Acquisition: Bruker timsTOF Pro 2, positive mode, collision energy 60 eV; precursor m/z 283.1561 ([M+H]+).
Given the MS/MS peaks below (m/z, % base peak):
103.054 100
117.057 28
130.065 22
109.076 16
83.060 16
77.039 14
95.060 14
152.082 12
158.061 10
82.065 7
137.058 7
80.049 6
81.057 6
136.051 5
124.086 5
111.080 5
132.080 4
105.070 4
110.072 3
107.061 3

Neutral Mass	282.1481
Formula	C16H18N4O
Smiles	Cc1ccc2[nH]c(C(=O)Nc3c(C)nn(C)c3C)cc2c1
